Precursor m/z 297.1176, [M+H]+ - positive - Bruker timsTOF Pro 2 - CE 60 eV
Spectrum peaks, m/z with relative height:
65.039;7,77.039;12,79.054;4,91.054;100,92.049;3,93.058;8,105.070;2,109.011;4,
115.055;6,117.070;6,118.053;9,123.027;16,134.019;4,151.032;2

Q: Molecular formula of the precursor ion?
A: C16H17N4S+
Q: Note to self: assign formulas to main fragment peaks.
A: 117.070 C9H9+; 91.054 C7H7+; 77.039 C6H5+
Q: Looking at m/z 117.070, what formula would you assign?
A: C9H9+
Q: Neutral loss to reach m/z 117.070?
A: C7H8N4S
Q: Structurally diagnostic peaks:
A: 91.054 = benzyl/tropylium, 77.039 = phenyl
Q: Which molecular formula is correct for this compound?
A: C16H16N4S
Q: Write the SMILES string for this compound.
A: c1ccc(CCCSc2nnnn2-c2ccccc2)cc1
